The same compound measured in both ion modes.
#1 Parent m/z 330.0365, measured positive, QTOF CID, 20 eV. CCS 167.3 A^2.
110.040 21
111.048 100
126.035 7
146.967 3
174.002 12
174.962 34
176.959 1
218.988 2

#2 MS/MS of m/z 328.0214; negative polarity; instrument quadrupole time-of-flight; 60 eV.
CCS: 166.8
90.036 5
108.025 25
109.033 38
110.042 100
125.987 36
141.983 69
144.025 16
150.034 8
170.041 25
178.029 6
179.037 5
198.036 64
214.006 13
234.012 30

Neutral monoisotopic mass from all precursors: 329.0292 from 330.0365 as [M+H]+; 329.0287 from 328.0214 as [M-H]-.
Formula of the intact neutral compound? C14H13ClFNO3S. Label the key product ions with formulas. from the [M+H]+ precursor, 174.962 C6H4ClO2S+, 174.002 C6H5FNO2S+, 110.040 C6H5FN+. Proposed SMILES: CCOc1ccc(Cl)cc1S(=O)(=O)Nc1ccc(F)cc1. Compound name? 5-chloro-2-ethoxy-N-(4-fluorophenyl)benzene-1-sulfonamide.
